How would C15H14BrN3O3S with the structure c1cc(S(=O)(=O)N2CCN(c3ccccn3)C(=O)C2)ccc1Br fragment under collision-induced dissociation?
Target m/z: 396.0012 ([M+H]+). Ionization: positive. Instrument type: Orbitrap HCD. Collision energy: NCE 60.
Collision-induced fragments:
121.0760 999 "C7H9N2+" | 133.0761 147 "C8H9N2+" | 107.0604 140 "C6H7N2+" | 96.0443 104 | 182.9554 100 | 119.0604 93 "C7H7N2+" | 218.9112 51 "C6H4BrO2S+" | 121.0397 47 "C6H5N2O+" | 94.0525 46 "C5H6N2+" | 94.0651 38 | 106.0651 35 "C7H8N+" | 176.0821 35 "C9H10N3O+"
